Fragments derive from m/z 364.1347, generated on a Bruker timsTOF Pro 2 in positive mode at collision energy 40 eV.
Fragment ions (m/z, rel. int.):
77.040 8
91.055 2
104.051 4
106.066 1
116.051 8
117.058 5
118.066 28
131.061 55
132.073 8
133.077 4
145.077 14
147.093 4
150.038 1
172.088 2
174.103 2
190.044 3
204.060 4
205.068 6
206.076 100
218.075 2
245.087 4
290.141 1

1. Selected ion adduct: [M+H]+
2. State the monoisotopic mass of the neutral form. 363.1266
3. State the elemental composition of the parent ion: C18H18N7S+
4. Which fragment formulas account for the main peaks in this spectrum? 206.076 C10H12N3S+, 205.068 C10H11N3S+, 204.060 C10H10N3S+, 77.040 C6H5+
5. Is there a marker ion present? 77.040 = phenyl
6. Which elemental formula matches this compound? C18H17N7S
7. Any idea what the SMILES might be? Cc1ccccc1-c1nnc(SCc2nnnn2-c2ccccc2)n1C
8. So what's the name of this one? 5-({[4-methyl-5-(2-methylphenyl)-4H-1,2,4-triazol-3-yl]sulfanyl}methyl)-1-phenyl-1H-1,2,3,4-tetrazole
